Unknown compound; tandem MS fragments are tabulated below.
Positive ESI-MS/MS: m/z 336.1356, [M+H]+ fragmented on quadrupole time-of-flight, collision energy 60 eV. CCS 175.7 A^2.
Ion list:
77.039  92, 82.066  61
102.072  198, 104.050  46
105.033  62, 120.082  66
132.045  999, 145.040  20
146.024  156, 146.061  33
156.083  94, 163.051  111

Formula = C16H18FN3O4
Groups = amide; alcohol; benzene ring; pyrrolidine; pyrimidine
Smiles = O=C(CCn1c(=O)[nH]c(=O)c2ccccc21)N1CC(F)CC1CO
Name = 1-{3-[(2S,4S)-4-fluoro-2-(hydroxymethyl)pyrrolidin-1-yl]-3-oxopropyl}-1,2,3,4-tetrahydroquinazoline-2,4-dione
